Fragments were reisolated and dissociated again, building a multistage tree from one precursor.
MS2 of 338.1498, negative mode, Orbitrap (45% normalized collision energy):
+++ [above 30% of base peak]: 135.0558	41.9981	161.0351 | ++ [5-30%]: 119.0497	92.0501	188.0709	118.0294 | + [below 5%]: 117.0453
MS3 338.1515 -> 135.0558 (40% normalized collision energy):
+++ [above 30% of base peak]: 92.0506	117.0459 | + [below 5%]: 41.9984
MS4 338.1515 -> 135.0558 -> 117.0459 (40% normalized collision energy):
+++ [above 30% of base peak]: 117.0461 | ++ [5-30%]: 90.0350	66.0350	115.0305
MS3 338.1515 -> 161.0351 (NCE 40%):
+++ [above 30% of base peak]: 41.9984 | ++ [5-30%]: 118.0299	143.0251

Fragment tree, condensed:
C19H20N3O3- -(C12H13NO2)-> C7H7N2O- -(H2O)-> C7H5N2-
C19H20N3O3- -(C11H15NO)-> C8H5N2O2-
{"adduct": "[M-H]-", "formula": "C19H21N3O3", "smiles": "COc1ccc(C2CCN(C(=O)Nc3ccc(C(N)=O)cc3)C2)cc1"}
